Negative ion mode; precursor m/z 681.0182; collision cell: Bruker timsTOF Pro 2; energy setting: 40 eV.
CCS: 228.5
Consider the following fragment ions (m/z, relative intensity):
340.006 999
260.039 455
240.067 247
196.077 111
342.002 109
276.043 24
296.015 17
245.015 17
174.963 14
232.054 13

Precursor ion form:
[2M-H]-
Anyone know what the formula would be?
C14H12ClNO5S
Proposed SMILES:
CN(c1cccc(O)c1)S(=O)(=O)c1ccc(C(=O)O)cc1Cl
